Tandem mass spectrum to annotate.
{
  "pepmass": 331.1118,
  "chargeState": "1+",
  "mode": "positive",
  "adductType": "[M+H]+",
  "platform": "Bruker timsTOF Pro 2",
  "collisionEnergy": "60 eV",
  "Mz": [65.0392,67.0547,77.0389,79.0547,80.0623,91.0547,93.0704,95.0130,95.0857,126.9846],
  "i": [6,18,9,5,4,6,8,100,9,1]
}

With [M+H]+ as the ion type, we get M = 331.1118 - 1.0073 = 330.1045.
Accurate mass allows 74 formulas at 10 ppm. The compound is C17H18N2O3S (+2.2 ppm, 10 rings plus double bonds).
Annotated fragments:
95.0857 C7H11+, loss of C10H8N2O3S
95.0130 C5H3O2+, loss of C12H16N2OS
93.0704 C7H9+, loss of C10H10N2O3S
91.0547 C7H7+, loss of C10H12N2O3S
77.0389 C6H5+, loss of C11H14N2O3S
67.0547 C5H7+, loss of C12H12N2O3S
65.0392 C5H5+, loss of C12H14N2O3S
Fragments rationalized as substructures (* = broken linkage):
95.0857 *C(C1CC1)C1CC1
95.0130 *C(=O)c1ccco1
93.0704 *C(C1CC1)C1CC1
Name: N-{5-[(dicyclopropylmethyl)carbamoyl]thiophen-2-yl}furan-2-carboxamide; Formula: C17H18N2O3S; SMILES: c1ccoc1C(=O)Nc1ccc(C(=O)NC(C2CC2)C2CC2)s1
